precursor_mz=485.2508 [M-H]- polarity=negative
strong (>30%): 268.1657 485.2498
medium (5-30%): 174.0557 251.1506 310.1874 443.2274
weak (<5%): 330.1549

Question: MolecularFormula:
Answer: C24H34N6O5
Question: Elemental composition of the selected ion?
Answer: C24H33N6O5-
Question: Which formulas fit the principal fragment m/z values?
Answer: 310.1874 C14H24N5O3-, 268.1657 C13H22N3O3-, 251.1506 C12H19N4O2-, 174.0557 C10H8NO2-
Question: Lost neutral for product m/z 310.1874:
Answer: C10H9NO2
Question: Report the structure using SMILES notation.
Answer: N(CCCC(NC(=O)C(CC(C)C)NC(C)=O)C(=O)Nc1ccc2c(C)cc(=O)oc2c1)=C(N)N
Question: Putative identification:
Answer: Ac-Leu-Arg-AMC
Question: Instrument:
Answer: Orbitrap ID-X
Question: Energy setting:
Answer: NCE 20%
